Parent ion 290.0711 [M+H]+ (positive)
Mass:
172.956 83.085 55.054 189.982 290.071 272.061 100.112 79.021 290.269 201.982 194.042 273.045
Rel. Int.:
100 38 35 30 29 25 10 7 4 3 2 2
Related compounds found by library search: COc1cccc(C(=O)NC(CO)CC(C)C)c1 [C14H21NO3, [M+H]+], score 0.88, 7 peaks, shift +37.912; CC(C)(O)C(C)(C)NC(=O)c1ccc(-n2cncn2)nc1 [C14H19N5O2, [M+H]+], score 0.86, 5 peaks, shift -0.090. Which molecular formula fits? C13H17Cl2NO2. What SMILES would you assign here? C(C(C)C)C(CO)NC(=O)c1cc(Cl)cc(Cl)c1. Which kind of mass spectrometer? Orbitrap ID-X. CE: merged NCE 20/30.
